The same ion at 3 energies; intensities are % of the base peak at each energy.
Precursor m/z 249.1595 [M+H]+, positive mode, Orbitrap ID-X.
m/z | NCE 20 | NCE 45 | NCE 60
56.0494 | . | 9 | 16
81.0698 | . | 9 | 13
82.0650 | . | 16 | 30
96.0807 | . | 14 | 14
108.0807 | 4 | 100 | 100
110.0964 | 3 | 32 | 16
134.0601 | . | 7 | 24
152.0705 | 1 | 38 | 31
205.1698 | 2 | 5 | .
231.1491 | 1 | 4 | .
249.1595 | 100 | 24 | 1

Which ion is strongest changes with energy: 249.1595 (C14H21N2O2+) at the low end, 108.0807 (C7H10N+) at the high end.
Fragment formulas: 152.0705 C8H10NO2+, 134.0601 C8H8NO+, 110.0964 C7H12N+, 108.0807 C7H10N+, 96.0807 C6H10N+, 82.0650 C5H8N+, 81.0698 C6H9+, 56.0494 C3H6N+
Empirical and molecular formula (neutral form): C14H20N2O2
Which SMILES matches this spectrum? Cc1cc(C(=O)O)c(C)n1C1CN2CCC1CC2
